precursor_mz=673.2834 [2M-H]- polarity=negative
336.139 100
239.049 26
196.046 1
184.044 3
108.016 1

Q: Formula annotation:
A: C16H23N3O3S
Q: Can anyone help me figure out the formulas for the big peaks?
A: 336.139 C16H22N3O3S-; 239.049 C10H11N2O3S-
Q: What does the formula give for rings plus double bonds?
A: 7
Q: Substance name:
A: (1R,5S)-N-{[3-(ethylsulfamoyl)phenyl]methyl}-3-azabicyclo[3.2.0]heptane-3-carboxamide
Q: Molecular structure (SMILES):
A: CCNS(=O)(=O)c1cccc(CNC(=O)N2CC3CCC3C2)c1
Q: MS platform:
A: Bruker timsTOF Pro 2
Q: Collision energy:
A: 20/40/60 eV combined
Q: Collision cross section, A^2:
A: 244.1
